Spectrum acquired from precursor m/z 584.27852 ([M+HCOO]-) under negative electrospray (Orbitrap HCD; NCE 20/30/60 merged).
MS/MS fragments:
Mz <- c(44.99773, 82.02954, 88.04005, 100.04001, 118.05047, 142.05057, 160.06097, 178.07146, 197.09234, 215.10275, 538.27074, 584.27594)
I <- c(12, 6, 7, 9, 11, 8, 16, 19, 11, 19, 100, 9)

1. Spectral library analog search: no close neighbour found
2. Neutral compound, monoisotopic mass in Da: 539.2803
3. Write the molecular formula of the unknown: C21H41N5O11
4. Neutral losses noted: CH2O2 (formic acid from the adduct) to 538.27074
5. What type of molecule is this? Carbohydrates and carbohydrate conjugates
6. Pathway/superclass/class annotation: Carbohydrates > Polyols > Amino cyclitols
7. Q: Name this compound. apramycin
8. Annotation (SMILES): CNC1C(OC2OC(CO)C(N)C(O)C2O)OC2CC(N)C(OC3C(N)CC(N)C(O)C3O)OC2C1O
